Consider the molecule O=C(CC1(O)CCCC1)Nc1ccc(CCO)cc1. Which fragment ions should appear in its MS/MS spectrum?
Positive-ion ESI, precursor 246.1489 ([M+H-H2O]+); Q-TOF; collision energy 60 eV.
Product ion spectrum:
abundant [above 30% of base peak]: m/z 77.0389; 106.0656
less abundant [5-30%]: m/z 79.0550; 91.0543; 93.0578; 102.0468; 103.0549; 118.0647; 120.0816
low abundance [below 5%]: m/z 81.0710; 92.0507; 117.0575
